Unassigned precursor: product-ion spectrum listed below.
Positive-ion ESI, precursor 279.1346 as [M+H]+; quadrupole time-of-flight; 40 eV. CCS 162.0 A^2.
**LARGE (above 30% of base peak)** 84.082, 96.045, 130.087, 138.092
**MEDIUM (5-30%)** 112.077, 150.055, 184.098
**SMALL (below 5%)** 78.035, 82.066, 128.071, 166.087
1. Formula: C14H18N2O4
2. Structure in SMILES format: CC1(C(=O)O)CCN(C(=O)CCn2ccccc2=O)C1
